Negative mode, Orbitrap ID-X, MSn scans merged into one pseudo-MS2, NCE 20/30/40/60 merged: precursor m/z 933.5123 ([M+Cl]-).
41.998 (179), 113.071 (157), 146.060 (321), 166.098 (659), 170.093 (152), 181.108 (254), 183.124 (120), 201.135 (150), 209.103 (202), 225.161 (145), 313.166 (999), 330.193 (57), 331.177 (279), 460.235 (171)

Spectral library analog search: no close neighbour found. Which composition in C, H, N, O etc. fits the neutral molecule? C48H70N10O7. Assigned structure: C(N)(=O)C(CCCCN)NC(=O)C(Cc1c[nH]c2ccccc12)NC(=O)C(Cc1ccccc1)NC(=O)C1CCCN1C(=O)C1CCCN1C(=O)C(NC(=O)C(N)CC(C)C)C(C)CC.
